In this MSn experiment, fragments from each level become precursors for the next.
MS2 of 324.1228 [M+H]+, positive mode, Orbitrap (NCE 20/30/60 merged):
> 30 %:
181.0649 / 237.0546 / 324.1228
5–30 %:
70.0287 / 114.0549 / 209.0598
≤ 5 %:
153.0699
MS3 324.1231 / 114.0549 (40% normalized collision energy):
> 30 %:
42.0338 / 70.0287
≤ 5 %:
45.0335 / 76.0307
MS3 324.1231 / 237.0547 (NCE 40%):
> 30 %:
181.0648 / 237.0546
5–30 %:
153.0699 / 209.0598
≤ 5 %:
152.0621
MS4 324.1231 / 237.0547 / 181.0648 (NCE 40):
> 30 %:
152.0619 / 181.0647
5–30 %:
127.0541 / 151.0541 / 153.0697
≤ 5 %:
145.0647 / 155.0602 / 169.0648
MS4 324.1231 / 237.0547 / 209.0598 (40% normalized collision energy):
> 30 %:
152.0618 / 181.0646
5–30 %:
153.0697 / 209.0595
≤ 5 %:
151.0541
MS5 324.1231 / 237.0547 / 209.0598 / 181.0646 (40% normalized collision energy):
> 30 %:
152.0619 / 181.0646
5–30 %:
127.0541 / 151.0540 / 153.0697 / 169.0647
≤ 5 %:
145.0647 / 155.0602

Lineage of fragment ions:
C19H18NO4+, minus C14H10O2 gives C5H8NO2+
C19H18NO4+, minus C4H9NO gives C15H9O3+, minus C2O2 gives C13H9O+
C19H18NO4+, minus C4H9NO gives C15H9O3+, minus CO gives C14H9O2+, minus CO gives C13H9O+
Question: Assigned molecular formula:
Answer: C19H17NO4
Question: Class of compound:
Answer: Phenylpropanoids and polyketides / 2-arylbenzofuran flavonoids
Question: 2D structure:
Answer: c1cc2oc(-c3ccccc3)c(C(=O)N3CCOCC3)c2cc1O
